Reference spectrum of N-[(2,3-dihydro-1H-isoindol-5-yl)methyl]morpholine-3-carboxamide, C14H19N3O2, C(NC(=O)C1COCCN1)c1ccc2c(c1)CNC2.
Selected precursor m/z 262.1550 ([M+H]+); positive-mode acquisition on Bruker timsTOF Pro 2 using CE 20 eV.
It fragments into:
INTERMEDIATE (5-30%) at m/z 117.060 [C8H7N+], 262.155 [C14H20N3O2+].
DOMINANT (above 30% of base peak) at m/z 86.060 [C4H8NO+], 132.081 [C9H10N+], 149.108 [C9H13N2+].
